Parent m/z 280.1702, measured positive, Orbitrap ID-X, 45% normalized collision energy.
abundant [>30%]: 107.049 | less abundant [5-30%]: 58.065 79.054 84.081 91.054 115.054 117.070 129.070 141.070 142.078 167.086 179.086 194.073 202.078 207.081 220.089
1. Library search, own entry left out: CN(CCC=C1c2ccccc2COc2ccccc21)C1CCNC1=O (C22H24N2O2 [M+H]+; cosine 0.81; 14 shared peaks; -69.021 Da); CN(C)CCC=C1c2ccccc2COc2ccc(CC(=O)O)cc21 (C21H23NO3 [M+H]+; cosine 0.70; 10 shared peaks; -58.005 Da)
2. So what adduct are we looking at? [M+H]+
3. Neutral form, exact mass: 279.1623
4. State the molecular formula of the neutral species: C19H21NO
5. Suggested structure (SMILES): CN(C)CCC=C1c2ccccc2COc2ccccc21
6. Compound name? doxepin
